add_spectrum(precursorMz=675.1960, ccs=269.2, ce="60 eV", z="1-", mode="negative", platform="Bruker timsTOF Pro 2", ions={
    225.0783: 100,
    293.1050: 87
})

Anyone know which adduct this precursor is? [2M-H]-. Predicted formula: C17H14N4O4. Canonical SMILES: O=C(O)c1ccc(C(=O)Nc2cccc(-c3nc(C4CC4)n[nH]3)c2)o1. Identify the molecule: 5-{[3-(3-cyclopropyl-1H-1,2,4-triazol-5-yl)phenyl]carbamoyl}furan-2-carboxylic acid.
